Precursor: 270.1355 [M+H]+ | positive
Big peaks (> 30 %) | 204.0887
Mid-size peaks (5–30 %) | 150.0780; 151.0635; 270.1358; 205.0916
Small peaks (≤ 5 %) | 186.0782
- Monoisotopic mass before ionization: 269.1277
- Elemental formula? C14H15N5O
- Which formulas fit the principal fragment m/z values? 204.0887 C9H10N5O+, 150.0780 C6H8N5+
- Which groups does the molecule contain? pyrimidine
- Molecular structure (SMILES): n1oc(C2CC3C=CC2C3)nc1-c1cnc(C)nc1N
- Instrument: Bruker timsTOF Pro 2
- Collision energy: stepped 20/40/60 eV
- Collision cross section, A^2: 165.7
